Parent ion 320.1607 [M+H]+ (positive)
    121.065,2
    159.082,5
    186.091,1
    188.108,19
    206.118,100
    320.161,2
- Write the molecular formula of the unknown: C16H21N3O4
- Determine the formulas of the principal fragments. 206.118 C12H16NO2+; 188.108 C12H14NO+; 159.082 C11H11O+
- Enter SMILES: OC1CC(c2cccc(OC)c2)N(Cc2nc(COC)no2)C1
- Which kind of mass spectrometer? Bruker timsTOF Pro 2
- Energy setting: 20 eV
- Collision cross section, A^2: 176.4
